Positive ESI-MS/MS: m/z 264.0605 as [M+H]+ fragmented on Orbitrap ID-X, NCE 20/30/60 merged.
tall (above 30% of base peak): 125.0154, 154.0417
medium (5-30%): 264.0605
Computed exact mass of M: 263.0535
Formulas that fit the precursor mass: C7H13F3NO4P (-0.8 ppm), C14H14ClNS (-1.2 ppm), C8H13ClF3NO3 (-1.5 ppm), C11H9N3O5 (-3.8 ppm), C10H15FNO2PS (-4.9 ppm); 11 CHNOPSFCl formulas within 5 ppm
Which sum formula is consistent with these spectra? C14H14ClNS
Which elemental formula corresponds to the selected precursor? C14H15ClNS+
Major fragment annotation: 154.0417 C8H9ClN+; 125.0154 C7H6Cl+
Which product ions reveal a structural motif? 125.0154 = chlorobenzyl
What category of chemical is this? Organoheterocyclic compounds / Thienopyridines
Proposed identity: ticlopidine
Any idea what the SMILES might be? Clc1ccccc1CN1CCc2sccc2C1
